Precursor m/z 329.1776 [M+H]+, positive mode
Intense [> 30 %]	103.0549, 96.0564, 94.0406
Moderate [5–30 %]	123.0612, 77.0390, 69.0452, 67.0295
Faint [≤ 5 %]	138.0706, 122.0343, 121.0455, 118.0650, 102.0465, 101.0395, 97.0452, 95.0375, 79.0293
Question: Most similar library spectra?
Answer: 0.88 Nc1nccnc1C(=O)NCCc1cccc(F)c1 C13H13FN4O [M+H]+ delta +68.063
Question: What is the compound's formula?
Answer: C18H21FN4O
Question: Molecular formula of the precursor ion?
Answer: C18H22FN4O+
Question: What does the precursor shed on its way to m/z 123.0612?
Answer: C10H14N4O
Question: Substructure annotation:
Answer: amide, benzene ring, aryl fluoride
Question: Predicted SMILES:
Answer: c1ccc(CCN(C(=O)c2nccnc2N)C2CCCC2)cc1F
Question: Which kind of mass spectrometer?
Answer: Bruker timsTOF Pro 2
Question: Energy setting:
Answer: 60 eV
Question: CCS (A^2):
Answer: 172.6
